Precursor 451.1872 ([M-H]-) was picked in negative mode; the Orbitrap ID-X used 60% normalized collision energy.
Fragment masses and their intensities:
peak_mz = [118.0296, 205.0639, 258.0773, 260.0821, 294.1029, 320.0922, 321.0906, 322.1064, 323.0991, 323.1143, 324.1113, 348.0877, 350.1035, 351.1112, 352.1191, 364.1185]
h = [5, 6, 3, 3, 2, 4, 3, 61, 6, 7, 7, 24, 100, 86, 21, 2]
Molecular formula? C26H24N6O2
Structural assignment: CC(C)NC(=O)COc1cccc(-c2nc(Nc3ccc4[nH]ncc4c3)c3ccccc3n2)c1
